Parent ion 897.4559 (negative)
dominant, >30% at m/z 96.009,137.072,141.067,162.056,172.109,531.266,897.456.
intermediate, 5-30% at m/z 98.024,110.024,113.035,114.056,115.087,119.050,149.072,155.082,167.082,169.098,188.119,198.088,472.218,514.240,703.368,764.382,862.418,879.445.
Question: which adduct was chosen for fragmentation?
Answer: [M-H]-
Question: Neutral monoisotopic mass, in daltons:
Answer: 898.4661
Question: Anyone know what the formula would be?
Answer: C41H62N12O11
Question: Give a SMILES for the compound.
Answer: CCC(C)C(NC(=O)C(Cc1ccc(O)cc1)NC(=O)C(NC(=O)C(CCCN=C(N)N)NC(=O)C(N)CC(=O)O)C(C)C)C(=O)NC(Cc1cnc[nH]1)C(=O)N1CCCC1C(=O)O
Question: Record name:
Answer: Angiotensin (1-7)
Question: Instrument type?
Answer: Orbitrap ID-X
Question: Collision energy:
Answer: stepped or merged NCE 20/30/60
